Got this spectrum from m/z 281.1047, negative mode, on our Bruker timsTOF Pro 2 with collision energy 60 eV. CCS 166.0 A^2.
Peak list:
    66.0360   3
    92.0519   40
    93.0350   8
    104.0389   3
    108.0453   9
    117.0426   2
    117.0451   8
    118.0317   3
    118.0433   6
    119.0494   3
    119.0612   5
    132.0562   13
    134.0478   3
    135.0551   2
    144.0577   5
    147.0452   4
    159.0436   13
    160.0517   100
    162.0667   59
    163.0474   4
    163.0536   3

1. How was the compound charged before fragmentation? [M-H]-
2. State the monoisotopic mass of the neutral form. 282.1117
3. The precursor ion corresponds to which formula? C15H13N4O2-
4. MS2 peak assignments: 162.0667 C8H8N3O-; 160.0517 C8H6N3O-; 132.0562 C7H6N3-; 108.0453 C6H6NO-; 92.0519 C6H6N-
5. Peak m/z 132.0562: C7H6N3-
6. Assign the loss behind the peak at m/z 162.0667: C7H5NO
7. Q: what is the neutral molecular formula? C15H14N4O2
8. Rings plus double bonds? 11
9. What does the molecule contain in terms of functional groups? amide, pyridine, furan, pyrimidine
10. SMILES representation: N(C(=O)c1cccnc1C)c1ncnc2oc(C)c(C)c12
11. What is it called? N-{5,6-dimethylfuro[2,3-d]pyrimidin-4-yl}-2-methylpyridine-3-carboxamide
